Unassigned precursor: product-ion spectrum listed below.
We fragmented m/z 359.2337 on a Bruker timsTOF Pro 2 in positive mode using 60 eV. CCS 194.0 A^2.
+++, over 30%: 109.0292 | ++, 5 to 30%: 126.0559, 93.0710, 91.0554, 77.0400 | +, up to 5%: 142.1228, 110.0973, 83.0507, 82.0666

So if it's [M+H]+, the molecule itself is 359.2337 - 1.0073 = 358.2264 Da.
Entry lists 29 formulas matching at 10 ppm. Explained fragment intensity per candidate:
C14H30N8OS +0.3 ppm, 100%
C18H31FN2O4 -1.0 ppm, 100%
C21H30N2O3 +2.2 ppm, 100%
C16H31ClN6O +4.6 ppm, 100%
C17H26N8O +9.7 ppm, 100%
The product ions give C21H30N2O3 and C17H26N8O the same support; formula: C21H30N2O3 (+2.2 ppm, RDBE 8).
Subformula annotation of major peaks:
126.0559 C6H8NO2+, loss of C15H23NO
110.0973 C7H12N+, loss of C14H19NO3
109.0292 C6H5O2+, loss of C15H26N2O
93.0710 C7H9+, loss of C14H22N2O3
91.0554 C7H7+, loss of C14H24N2O3
77.0400 C6H5+, loss of C15H26N2O3
For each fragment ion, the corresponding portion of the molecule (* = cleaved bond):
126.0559 *N(*)C(=O)c1cc(C)co1
110.0973 *N1CCC2(*)CCCC12
109.0292 *C(=O)c1cc(C)co1
The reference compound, CCC1(C)CC(C(=O)NC23CCCC2N(C(=O)c2cc(C)co2)CC3)C1, has the formula C21H30N2O3.
